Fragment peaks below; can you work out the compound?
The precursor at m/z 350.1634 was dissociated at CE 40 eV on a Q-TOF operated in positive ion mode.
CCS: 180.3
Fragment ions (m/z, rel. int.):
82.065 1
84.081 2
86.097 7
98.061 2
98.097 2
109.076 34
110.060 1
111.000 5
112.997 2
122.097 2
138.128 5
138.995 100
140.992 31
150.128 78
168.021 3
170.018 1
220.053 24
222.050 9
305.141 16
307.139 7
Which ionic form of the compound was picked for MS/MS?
[M+H]+
Formula:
C18H24ClN3O2
What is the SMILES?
NC(=O)C1(N2CCCCC2)CCN(C(=O)c2ccccc2Cl)CC1
